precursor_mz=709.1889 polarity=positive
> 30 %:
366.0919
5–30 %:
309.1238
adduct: [2M+Na]+
formula: C16H22ClNO3S
precursor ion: C32H44Cl2N2NaO6S2+
instrument: Bruker timsTOF Pro 2
collision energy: 20/40/60 eV combined
ccs: 266.0
